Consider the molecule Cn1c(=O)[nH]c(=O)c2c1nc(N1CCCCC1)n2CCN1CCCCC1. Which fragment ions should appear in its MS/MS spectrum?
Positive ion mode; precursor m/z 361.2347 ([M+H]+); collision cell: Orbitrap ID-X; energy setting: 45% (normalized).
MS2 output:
strong (>30%): 276.1456 [C13H18N5O2+] 112.1120 [C7H14N+]
medium (5-30%): 361.2345 [C18H29N6O2+] 248.1141 [C11H14N5O2+] 98.0964 [C6H12N+] 85.0885 [C5H11N+] 84.0807 [C5H10N+]
weak (<5%): 220.0831 [C9H10N5O2+]
